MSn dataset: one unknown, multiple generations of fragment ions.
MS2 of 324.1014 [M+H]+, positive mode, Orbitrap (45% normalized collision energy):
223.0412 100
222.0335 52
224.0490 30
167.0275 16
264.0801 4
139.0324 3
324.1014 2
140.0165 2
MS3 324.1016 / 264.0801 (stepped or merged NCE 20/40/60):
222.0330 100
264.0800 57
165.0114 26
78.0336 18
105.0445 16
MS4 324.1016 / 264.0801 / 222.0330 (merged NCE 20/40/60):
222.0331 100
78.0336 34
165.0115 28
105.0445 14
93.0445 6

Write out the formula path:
C14H18N3O4S+, minus C2H4O2 gives C12H14N3O2S+, minus C3H6 gives C9H8N3O2S+
Formula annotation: C14H17N3O4S. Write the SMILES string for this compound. CCC(Sc1ccnc2c1c(=O)n(C)c(=O)n2C)C(=O)OC.
